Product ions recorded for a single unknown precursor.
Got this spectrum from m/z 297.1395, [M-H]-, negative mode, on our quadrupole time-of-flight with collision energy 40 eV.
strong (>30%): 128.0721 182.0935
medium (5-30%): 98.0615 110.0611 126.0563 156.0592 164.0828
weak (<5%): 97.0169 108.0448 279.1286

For [M-H]- the neutral molecule weighs 297.1395 + 1.0073 = 298.1468.
Taking C13H22N4O2S from the 26 candidates at 10 ppm (+1.4 ppm error, RDBE 5).
Assigned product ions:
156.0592 C6H10N3S-, loss of C7H11NO2
128.0721 C6H10NO2-, loss of C7H11N3S
126.0563 C6H8NO2-, loss of C7H13N3S
110.0611 C6H8NO-, loss of C7H13N3OS
108.0448 C6H6NO-, loss of C7H15N3OS
98.0615 C5H8NO-, loss of C8H13N3OS
Q: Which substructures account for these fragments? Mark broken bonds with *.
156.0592 *Nc1nc(C(C)(C)C)ns1
128.0721 *C1(C(N)=O)CCOCC1
126.0563 *C1(C(N)=O)CCOCC1
110.0611 *NCC1(*)CCOCC1
Verdict: CC(C)(C)c1nsc(NCC2(C(N)=O)CCOCC2)n1 (formula C13H22N4O2S).
